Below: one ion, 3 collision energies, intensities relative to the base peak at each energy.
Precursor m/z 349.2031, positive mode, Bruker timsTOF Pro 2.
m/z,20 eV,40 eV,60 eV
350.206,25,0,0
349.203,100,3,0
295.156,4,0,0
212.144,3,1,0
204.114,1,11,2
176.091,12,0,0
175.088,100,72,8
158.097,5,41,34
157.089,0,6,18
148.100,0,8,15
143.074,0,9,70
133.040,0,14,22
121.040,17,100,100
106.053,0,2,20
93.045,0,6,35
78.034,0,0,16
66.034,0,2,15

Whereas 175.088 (C10H11N2O+) is the most intense fragment under gentle conditions, 121.040 (C6H5N2O+) prevails under harsh ones.
ADDUCT: [M+H]+
FRAGMENTS: 204.114 C11H14N3O+, 175.088 C10H11N2O+, 158.097 C11H12N+, 157.089 C11H11N+, 148.100 C9H12N2+, 143.074 C10H9N+, 133.040 C7H5N2O+, 121.040 C6H5N2O+
FORMULA: C21H24N4O
SMILES: Cc1cccc2c(CCNC(=O)c3ccc(NCC4CC4)nc3)c[nH]c12
